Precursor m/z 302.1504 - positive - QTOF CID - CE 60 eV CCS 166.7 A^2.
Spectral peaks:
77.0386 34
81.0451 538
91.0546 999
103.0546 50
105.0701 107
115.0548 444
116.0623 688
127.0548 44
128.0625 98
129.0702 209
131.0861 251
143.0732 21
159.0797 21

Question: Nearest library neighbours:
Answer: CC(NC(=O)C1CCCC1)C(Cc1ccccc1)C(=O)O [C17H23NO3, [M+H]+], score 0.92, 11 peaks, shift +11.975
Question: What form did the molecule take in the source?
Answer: [M+H]+
Question: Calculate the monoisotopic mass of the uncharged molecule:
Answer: 301.1426
Question: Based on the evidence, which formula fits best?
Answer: C16H19N3O3
Question: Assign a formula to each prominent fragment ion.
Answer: 116.0623 C9H8+; 91.0546 C7H7+; 81.0451 C4H5N2+
Question: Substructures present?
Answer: carboxylic acid; amide; benzene ring; pyrazole
Question: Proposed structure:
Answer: Cc1cccc(CC(CNC(=O)Cn2cccn2)C(=O)O)c1
